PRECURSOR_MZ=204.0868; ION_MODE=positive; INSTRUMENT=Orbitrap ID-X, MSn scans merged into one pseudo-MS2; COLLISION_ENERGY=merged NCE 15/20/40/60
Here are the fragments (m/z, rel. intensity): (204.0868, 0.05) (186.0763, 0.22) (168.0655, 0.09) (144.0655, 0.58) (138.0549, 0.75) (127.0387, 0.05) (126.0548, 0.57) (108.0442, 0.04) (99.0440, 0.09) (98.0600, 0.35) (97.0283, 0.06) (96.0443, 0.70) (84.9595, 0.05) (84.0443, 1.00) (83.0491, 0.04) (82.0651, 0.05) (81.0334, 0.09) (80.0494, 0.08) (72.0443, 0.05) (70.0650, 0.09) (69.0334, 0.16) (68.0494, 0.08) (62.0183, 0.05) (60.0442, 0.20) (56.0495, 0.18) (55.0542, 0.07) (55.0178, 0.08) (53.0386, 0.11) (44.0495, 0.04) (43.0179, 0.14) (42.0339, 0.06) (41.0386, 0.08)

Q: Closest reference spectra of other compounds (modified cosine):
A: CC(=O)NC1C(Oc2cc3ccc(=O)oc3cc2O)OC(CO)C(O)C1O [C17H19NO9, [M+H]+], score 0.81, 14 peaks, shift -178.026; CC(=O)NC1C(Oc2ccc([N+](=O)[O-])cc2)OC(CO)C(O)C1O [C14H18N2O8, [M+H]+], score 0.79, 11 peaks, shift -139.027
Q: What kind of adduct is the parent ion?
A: [M+H-H2O]+
Q: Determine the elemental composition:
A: C8H15NO6
Q: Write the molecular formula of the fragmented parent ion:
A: C8H14NO5+
Q: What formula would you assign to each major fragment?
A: 186.0763 C8H12NO4+; 144.0655 C6H10NO3+; 138.0549 C7H8NO2+; 126.0548 C6H8NO2+; 98.0600 C5H8NO+; 96.0443 C5H6NO+; 84.0443 C4H6NO+; 60.0442 C2H6NO+
Q: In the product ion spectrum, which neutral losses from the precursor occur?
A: H2O (water) to 186.0763
Q: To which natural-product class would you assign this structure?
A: Carbohydrates / Aminosugars and aminoglycosides
Q: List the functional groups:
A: amide; alcohol
Q: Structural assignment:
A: CC(=O)NC1C(O)OC(CO)C(O)C1O
